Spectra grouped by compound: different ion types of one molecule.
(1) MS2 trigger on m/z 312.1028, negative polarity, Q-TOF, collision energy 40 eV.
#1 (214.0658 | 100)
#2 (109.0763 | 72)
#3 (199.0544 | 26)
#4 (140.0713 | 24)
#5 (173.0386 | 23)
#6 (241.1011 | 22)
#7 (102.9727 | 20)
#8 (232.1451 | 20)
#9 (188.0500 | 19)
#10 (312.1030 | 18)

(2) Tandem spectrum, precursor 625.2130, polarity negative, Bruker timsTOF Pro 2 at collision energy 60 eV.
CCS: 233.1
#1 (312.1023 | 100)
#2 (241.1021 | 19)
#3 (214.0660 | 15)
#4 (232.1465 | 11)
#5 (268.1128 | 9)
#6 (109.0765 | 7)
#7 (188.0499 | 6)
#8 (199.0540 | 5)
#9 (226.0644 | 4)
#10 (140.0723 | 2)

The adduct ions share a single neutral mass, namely 313.1101 from 312.1028 as [M-H]-; 313.1101 from 625.2130 as [2M-H]-.
FORMULA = C13H19N3O4S
FRAGMENTS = from the [2M-H]- precursor, 312.1023 C13H18N3O4S-, 268.1128 C12H18N3O2S-, 199.0540 C8H11N2O2S-, 188.0499 C6H10N3O2S-, 109.0765 C6H9N2-
SMILES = CC(C)n1cc(S(=O)(=O)N2C3CCC2C(C(=O)O)C3)cn1
NAME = 7-{[1-(propan-2-yl)-1H-pyrazol-4-yl]sulfonyl}-7-azabicyclo[2.2.1]heptane-2-carboxylic acid
